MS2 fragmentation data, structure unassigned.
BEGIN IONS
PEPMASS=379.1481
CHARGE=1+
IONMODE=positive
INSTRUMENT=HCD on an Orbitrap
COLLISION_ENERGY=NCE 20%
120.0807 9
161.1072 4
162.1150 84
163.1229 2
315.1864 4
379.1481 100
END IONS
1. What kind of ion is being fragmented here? [M+H]+
2. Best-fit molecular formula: C19H23FN2O3S
3. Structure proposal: O=S(=O)(CCCOc1ccc(F)cc1)N1CCN(c2ccccc2)CC1
